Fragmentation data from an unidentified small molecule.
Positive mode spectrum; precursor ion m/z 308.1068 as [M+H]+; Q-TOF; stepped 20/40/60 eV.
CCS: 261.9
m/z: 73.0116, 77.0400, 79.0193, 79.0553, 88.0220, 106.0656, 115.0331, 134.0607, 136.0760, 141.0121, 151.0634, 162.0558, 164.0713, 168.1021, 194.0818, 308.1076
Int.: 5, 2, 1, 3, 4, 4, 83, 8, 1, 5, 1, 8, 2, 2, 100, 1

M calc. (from [M+H]+): 308.1068 - 1.0073 = 307.0995 Da
46 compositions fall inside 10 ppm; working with C14H17N3O3S (+1.5 ppm; RDBE 8).
Which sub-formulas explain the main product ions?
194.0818 C10H12NO3+, loss of C4H6N2S
162.0558 C9H8NO2+, loss of C5H10N2OS
141.0121 C5H5N2OS+, loss of C9H13NO2
134.0607 C8H8NO+, loss of C6H10N2O2S
115.0331 C4H7N2S+, loss of C10H11NO3
106.0656 C7H8N+, loss of C7H10N2O3S
Each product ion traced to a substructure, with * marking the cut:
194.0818 *C(=O)c1[nH]c(CC)c(C(=O)OC)c1C
162.0558 *C(=O)c1[nH]c(CC)c(C(*)=O)c1C
141.0121 *C(=O)Nc1ncc(C)s1
115.0331 *Nc1ncc(C)s1
The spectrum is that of methyl 2-ethyl-4-methyl-5-[(5-methyl-1,3-thiazol-2-yl)carbamoyl]-1H-pyrrole-3-carboxylate, C14H17N3O3S, SMILES CCc1[nH]c(C(=O)Nc2ncc(C)s2)c(C)c1C(=O)OC.
